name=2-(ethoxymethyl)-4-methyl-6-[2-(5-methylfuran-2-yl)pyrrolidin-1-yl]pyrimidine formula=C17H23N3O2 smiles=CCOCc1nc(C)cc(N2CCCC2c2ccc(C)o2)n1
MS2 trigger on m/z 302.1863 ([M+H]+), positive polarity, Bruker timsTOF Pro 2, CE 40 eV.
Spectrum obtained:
79.0552 20
91.0550 39
105.0711 12
106.0531 15
107.0591 24
107.0862 19
115.0548 55
117.0705 80
122.0717 25
135.0803 100
137.0955 49
152.0951 26
168.1137 30
174.1028 38
180.1137 20
181.1215 32
212.1186 14
220.1451 100
256.1455 18
302.1866 14
Ion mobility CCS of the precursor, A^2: 176.1
